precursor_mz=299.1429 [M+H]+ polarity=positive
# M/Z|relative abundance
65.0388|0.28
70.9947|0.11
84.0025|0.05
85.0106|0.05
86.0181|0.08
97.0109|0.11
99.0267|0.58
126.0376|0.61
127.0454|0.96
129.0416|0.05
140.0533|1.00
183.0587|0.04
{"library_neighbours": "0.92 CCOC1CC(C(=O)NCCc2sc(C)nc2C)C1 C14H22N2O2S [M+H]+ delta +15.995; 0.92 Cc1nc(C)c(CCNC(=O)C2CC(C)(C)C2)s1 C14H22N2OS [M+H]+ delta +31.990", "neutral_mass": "298.1351", "candidate_formulas": "C14H22N2O3S (+1.7 ppm), C13H27ClO3S (-4.4 ppm), C15H15FN6 (+4.7 ppm), C11H21ClF2N4O (-5.3 ppm), C11H24Cl2N4O (+9.7 ppm); 32 CHNOPSFCl formulas within 10 ppm", "formula": "C14H22N2O3S", "precursor_ion": "C14H23N2O3S+", "fragments": "183.0587 C8H11N2OS+, 140.0533 C7H10NS+, 129.0416 C5H7NO3+, 127.0454 C6H9NS+, 126.0376 C6H8NS+, 97.0109 C5H5S+, 65.0388 C5H5+", "smiles": "COC1(C(=O)NCCc2sc(C)nc2C)CCOCC1", "instrument": "Bruker timsTOF Pro 2", "collision_energy": "60 eV", "ccs": "168.7"}
